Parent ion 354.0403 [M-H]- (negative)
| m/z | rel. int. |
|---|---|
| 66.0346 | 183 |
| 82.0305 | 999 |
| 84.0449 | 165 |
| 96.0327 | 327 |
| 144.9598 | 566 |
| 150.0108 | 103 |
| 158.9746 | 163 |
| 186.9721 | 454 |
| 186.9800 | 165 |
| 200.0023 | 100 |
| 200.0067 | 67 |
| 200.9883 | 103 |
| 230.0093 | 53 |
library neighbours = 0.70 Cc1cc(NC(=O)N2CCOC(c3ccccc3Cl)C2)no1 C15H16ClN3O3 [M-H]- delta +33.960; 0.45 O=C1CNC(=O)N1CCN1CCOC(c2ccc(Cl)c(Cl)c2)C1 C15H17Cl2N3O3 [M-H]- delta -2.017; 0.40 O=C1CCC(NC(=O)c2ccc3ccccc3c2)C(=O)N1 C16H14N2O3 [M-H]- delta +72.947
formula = C15H15Cl2N3O3
fragments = 186.9721 C8H5Cl2O-, 144.9598 C6H3Cl2-, 82.0305 C4H4NO-
smiles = Cc1cc(NC(=O)N2CCOC(c3ccc(Cl)c(Cl)c3)C2)no1
instrument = Bruker timsTOF Pro 2
collision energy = 60 eV
ccs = 186.8
